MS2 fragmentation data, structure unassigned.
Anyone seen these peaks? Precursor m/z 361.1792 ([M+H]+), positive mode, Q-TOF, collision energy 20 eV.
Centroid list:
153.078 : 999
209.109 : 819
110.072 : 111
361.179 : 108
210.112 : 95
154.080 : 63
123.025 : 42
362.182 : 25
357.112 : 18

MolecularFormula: C17H21FN6O2
Connectivity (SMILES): CC(NC(=O)N1CCN(C(=O)c2ccc(F)cc2)CC1)c1ncnn1C
What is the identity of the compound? 4-(4-fluorobenzoyl)-N-[1-(1-methyl-1H-1,2,4-triazol-5-yl)ethyl]piperazine-1-carboxamide
